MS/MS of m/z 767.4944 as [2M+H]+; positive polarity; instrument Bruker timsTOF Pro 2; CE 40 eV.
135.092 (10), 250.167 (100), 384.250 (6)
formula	C20H29N7O
smiles	C1C(NC2CCCc3c2cnn3C)CCN1c1nc(C(=O)NC)nc(C)c1C
